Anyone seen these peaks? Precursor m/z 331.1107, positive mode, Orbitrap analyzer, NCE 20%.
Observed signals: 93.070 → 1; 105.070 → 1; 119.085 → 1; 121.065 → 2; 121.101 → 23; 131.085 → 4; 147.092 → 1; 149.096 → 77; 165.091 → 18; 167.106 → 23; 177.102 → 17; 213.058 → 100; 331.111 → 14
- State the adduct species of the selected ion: [M+H]+
- m/z 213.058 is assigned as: C10H13O3S+
- Formula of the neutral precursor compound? C17H18N2O3S
- Which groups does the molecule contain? methoxy; benzene ring; imidazole
- SMILES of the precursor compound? S(=O)(=O)(c1cc(C)c(OC)c(C)c1C)n1cnc2ccccc21
